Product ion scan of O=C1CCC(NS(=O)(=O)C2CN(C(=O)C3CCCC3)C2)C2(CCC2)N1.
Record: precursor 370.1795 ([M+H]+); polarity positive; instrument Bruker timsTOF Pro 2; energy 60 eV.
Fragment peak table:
69.070 999 C5H9+
77.040 176 C6H5+
79.055 173 C6H7+
82.066 501 C5H8N+
84.081 237 C5H10N+
93.070 122 C7H9+
94.065 335 C6H8N+
95.086 253 C7H11+
96.081 887 C6H10N+
110.061 235 C6H8NO+
110.097 258 C7H12N+
138.092 702 C8H12NO+
